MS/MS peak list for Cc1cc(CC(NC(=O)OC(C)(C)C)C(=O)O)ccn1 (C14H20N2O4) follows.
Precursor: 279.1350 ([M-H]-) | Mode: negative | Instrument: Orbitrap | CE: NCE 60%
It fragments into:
No.	m/z	Relative	label
1	41.9983	247	CNO-
2	92.0505	262	C6H6N-
3	106.0662	1000	C7H8N-
4	118.0663	984	C8H8N-
5	162.0562	62	C9H8NO2-
